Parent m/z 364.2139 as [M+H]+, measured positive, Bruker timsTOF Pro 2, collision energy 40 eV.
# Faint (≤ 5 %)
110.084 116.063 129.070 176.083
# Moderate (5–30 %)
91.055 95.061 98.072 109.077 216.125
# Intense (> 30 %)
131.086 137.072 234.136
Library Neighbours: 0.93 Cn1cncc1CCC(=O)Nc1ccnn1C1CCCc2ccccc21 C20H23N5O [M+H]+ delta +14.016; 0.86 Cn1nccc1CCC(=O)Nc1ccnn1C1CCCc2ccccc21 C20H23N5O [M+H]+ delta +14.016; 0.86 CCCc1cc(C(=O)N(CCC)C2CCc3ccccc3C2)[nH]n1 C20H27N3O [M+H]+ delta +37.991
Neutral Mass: 363.2059
Candidate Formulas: C9H28F2N9O2P (-1.5 ppm), C21H25N5O (+2.0 ppm), C18H29N5OS (-7.3 ppm), C18H35ClNO2P (-7.6 ppm), C13H26FN7O4 (+9.9 ppm); 31 CHNOPSFCl formulas within 10 ppm
Formula: C21H25N5O
Precursor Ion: C21H26N5O+
Smiles: Cc1cnn(C2CCCc3ccccc32)c1NC(=O)CCc1cncn1C
